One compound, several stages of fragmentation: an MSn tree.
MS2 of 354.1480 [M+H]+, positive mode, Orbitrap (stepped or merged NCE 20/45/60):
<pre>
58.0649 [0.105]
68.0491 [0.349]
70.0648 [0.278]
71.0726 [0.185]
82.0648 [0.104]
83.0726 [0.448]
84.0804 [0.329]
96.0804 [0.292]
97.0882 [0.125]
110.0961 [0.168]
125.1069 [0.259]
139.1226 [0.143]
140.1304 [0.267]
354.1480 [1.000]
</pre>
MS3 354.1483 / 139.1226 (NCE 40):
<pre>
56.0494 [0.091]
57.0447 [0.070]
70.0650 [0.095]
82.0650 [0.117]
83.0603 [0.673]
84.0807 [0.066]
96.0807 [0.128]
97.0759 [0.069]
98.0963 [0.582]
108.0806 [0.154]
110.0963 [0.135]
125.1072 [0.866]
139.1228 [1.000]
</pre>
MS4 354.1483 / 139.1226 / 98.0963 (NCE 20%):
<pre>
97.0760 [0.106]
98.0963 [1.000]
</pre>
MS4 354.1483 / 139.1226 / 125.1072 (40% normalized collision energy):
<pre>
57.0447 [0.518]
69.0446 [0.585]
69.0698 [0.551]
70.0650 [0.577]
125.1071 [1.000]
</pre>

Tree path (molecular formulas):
C16H24N3O4S+, minus C8H9NO4S gives C8H15N2+, minus C2H3N gives C6H12N+
C16H24N3O4S+, minus C8H9NO4S gives C8H15N2+, minus CH2 gives C7H13N2+
Top-ranked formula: C16H23N3O4S
Identify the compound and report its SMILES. Cc1cc([N+](=O)[O-])c(C)c(S(=O)(=O)N(C)C2CN3CCC2CC3)c1
